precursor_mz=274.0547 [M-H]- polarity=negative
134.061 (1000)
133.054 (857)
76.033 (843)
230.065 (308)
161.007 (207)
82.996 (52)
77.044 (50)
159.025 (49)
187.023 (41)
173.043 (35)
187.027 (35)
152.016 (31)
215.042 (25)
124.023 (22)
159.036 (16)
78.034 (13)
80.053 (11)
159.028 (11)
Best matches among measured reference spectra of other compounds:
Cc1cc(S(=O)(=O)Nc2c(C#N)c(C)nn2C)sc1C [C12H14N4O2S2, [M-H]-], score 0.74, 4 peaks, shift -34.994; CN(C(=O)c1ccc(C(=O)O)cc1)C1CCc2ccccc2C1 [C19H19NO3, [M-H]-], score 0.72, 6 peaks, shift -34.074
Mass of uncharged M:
275.0616
What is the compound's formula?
C14H13NO3S
Elucidated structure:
c1(C(=O)N(C)Cc2ccsc2)ccc(C(=O)O)cc1
Instrument:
Bruker timsTOF Pro 2
Collision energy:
40 eV
CCS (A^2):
173.6
